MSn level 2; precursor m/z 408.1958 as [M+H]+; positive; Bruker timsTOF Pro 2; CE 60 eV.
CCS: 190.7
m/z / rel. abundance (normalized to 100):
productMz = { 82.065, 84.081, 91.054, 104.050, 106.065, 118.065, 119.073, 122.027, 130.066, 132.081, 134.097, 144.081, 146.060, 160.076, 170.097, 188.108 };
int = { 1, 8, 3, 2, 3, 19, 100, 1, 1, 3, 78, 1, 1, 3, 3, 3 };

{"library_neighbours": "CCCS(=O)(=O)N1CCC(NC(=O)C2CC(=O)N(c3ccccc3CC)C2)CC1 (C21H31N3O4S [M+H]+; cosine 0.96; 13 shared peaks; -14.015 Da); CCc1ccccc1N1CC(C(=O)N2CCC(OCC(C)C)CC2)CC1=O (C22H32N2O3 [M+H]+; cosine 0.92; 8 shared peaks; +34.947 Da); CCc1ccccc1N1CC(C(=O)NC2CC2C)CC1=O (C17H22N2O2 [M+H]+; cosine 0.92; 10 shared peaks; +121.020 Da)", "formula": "C20H29N3O4S", "smiles": "CCc1ccccc1N1CC(C(=O)NC2CCN(S(=O)(=O)CC)CC2)CC1=O", "name": "N-[1-(ethanesulfonyl)piperidin-4-yl]-1-(2-ethylphenyl)-5-oxopyrrolidine-3-carboxamide"}
